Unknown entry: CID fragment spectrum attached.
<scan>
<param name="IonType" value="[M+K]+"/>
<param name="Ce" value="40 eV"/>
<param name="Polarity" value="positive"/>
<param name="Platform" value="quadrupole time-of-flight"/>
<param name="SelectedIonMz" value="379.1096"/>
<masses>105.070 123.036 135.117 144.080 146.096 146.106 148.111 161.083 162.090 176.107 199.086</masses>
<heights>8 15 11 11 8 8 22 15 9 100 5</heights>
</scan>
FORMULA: C16H24N2O4S
SMILES: CC1(C)CN(S(=O)(=O)Cc2ccon2)CC2(CC3CCC2C3)O1
